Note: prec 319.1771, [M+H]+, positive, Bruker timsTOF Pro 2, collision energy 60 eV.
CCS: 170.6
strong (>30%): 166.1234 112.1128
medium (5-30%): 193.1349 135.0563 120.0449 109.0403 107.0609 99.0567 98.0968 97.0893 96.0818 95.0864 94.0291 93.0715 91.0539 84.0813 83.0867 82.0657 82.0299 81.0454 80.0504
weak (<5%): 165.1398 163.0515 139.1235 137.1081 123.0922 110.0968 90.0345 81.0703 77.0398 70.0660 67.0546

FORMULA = C16H22N4O3
SMILES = CC1CCCN(C(=O)CCc2nc(-c3ccoc3)no2)C1CN
